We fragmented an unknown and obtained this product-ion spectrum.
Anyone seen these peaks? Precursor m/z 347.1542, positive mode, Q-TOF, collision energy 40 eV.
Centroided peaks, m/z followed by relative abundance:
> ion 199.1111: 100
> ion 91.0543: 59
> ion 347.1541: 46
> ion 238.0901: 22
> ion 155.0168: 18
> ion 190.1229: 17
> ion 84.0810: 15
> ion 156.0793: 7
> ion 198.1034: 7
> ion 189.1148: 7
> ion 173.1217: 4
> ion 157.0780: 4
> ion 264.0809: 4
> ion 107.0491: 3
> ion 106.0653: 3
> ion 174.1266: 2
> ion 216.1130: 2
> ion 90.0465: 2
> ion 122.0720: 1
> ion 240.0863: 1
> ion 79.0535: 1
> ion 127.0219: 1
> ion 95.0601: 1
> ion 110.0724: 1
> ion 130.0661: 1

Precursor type [M+H]+; M(neutral) = 347.1542 - 1.0073 = 346.1469 Da.
formula_candidates=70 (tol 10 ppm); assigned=C17H22N4O2S; error=+1.7 ppm; rdbe=9
Assigned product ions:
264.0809 C12H14N3O2S+, loss of C5H9N
238.0901 C12H16NO2S+, loss of C5H7N3
198.1034 C12H12N3+, loss of C5H11NO2S
155.0168 C7H7O2S+, loss of C10H16N4
91.0543 C7H7+, loss of C10H16N4O2S; benzyl/tropylium
84.0810 C5H10N+, loss of C12H13N3O2S; tetrahydropyridinium (piperidine type)
Bond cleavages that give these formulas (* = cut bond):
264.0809 *S(=O)(=O)c1cccc(CNc2ccnc(C)n2)c1
238.0901 *Cc1cccc(S(=O)(=O)N2CCCCC2)c1
198.1034 *c1cccc(CNc2ccnc(C)n2)c1
155.0168 *Cc1cccc(S(*)(=O)=O)c1
Annotation: Cc1nccc(NCc2cccc(S(=O)(=O)N3CCCCC3)c2)n1, C17H22N4O2S
